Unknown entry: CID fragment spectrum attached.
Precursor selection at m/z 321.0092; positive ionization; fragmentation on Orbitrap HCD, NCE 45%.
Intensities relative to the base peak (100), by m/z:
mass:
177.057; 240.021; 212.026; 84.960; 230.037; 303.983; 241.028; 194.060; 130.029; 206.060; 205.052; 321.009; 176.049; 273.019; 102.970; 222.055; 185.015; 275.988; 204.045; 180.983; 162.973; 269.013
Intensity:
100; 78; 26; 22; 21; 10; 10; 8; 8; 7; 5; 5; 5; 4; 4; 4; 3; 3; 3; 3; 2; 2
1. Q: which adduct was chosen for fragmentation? [M+H-H2O]+
2. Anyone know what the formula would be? C14H11ClN2O4S
3. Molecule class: Isoindoles and derivatives / Isoindolines
4. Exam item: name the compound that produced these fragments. chlorthalidone
5. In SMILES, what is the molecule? NS(=O)(=O)c1cc(C2(O)NC(=O)c3ccccc32)ccc1Cl
